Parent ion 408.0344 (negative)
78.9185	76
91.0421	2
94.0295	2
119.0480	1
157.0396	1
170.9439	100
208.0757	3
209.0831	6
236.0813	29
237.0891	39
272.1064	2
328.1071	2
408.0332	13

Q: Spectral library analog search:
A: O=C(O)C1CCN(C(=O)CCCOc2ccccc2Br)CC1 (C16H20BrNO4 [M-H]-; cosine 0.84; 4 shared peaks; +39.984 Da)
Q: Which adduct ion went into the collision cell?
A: [M-H]-
Q: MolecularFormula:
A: C20H16BrN3O2
Q: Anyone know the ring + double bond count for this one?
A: 14
Q: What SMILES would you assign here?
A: O=C(NN=Cc1ccncc1)c1ccc(COc2ccccc2Br)cc1
Q: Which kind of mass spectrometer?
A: Orbitrap ID-X
Q: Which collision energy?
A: NCE 20/30/60 merged
